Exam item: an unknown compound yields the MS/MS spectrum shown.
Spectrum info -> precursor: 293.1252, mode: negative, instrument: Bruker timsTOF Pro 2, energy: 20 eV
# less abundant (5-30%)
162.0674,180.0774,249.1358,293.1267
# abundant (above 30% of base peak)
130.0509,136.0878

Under [M-H]-, neutral M equals 293.1252 + 1.0073 = 294.1325 Da.
23 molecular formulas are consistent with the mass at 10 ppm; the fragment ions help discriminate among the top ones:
C13H18N4O4 -1.1 ppm, 100%
C11H23N2O5P -6.7 ppm, 100%
C9H14N10O2 +8.0 ppm, 100%
Tie-break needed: C13H18N4O4 = C9H14N10O2 on fragment coverage. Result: C13H18N4O4 (-1.1 ppm, RDBE 7).
Interpretation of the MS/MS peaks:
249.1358 C12H17N4O2-, loss of carbon dioxide (CO2)
180.0774 C8H10N3O2-, loss of C5H7NO2
162.0674 C8H8N3O-, loss of C5H9NO3
136.0878 C7H10N3-, loss of C6H7NO4
130.0509 C5H8NO3-, loss of C8H9N3O
Parts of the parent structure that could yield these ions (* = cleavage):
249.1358 *C1COCCN1C(=O)Cc1nc(C2CC2)nn1C
162.0674 *C(=O)Cc1nc(C2CC2)nn1C
136.0878 *Cc1nc(C2CC2)nn1C
130.0509 *N1CCOCC1C(=O)O
Hence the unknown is C(C(=O)N1CCOCC1C(=O)O)c1nc(C2CC2)nn1C, corresponding to C13H18N4O4.
